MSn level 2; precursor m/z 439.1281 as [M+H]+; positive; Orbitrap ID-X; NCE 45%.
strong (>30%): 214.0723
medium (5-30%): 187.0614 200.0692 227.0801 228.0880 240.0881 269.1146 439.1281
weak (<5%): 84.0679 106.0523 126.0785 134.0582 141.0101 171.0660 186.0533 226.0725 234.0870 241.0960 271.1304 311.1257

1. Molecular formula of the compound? C21H19ClN6O3
2. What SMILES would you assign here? O=C(COc1ccc(Cl)cc1)N1CCN(c2ccc3nnc(-c4ccco4)n3n2)CC1
